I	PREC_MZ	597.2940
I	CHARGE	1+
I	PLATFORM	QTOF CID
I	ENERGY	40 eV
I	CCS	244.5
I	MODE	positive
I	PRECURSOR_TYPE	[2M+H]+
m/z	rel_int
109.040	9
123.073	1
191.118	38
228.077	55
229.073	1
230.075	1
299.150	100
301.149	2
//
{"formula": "C16H18N4O2", "smiles": "Cc1cc(C(=O)Nc2cccc(C(=O)N3CCCC3)c2)[nH]n1"}
